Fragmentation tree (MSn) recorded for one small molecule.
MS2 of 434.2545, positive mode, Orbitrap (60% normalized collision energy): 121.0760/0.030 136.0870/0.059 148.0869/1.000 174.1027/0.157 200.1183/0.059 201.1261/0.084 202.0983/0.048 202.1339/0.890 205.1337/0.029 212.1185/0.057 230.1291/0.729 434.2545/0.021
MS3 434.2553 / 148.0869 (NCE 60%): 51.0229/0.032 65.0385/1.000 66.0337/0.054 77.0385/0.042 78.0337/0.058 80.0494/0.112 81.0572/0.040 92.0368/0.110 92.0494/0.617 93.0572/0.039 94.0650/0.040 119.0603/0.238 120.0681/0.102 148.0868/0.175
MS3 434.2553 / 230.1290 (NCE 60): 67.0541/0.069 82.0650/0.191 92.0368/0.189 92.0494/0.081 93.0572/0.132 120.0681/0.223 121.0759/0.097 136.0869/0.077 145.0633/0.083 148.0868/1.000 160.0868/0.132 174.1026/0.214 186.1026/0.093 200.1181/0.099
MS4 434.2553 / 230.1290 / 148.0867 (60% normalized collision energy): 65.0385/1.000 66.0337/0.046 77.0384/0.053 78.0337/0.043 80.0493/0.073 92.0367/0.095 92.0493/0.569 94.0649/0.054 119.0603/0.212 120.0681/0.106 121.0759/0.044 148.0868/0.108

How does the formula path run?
C25H32N5O2+, minus C17H22N2O2 gives C8H10N3+
C25H32N5O2+, minus C12H16N2O gives C13H16N3O+, minus C5H6O gives C8H10N3+
{"adduct": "[M+H]+", "formula": "C25H31N5O2", "smiles": "c1(N2CCC(C(=O)N3CCN(c4ccc(C(C)=O)cc4)CC3)CC2)cc2c(nn1)CCC2"}
